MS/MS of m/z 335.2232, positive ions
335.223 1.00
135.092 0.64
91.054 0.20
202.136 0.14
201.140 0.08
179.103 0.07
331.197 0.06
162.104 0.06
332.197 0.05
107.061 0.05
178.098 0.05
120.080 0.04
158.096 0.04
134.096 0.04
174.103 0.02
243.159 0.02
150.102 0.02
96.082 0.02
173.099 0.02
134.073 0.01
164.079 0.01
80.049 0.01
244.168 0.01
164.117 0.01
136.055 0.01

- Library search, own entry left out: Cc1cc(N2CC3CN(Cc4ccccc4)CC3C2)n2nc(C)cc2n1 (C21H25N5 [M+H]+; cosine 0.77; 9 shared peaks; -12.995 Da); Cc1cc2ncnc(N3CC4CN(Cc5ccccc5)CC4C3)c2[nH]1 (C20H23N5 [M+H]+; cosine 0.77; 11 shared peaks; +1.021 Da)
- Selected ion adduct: [M+H]+
- Formulas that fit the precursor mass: C21H26N4 (+0.5 ppm), C20H30O4 (+4.5 ppm), C20H31ClN2 (-4.9 ppm), C16H32FN2O2P (-7.8 ppm); 21 CHNOPSFCl formulas within 10 ppm
- Candidate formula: C21H26N4
- Write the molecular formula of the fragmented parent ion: C21H27N4+
- Assign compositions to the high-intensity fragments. 202.136 C12H16N3+; 201.140 C13H17N2+; 162.104 C9H12N3+; 135.092 C8H11N2+; 91.054 C7H7+
- Which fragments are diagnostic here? 91.054 = benzyl/tropylium
- Which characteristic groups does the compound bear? tertiary amine, benzene ring, pyrrolidine, pyrimidine
- Connectivity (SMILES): c1ccc(CN2CC3CN(c4ncnc5c4CCCC5)CC3C2)cc1
- Instrument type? Bruker timsTOF Pro 2
- Energy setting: 20/40/60 eV combined
- CCS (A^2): 176.9
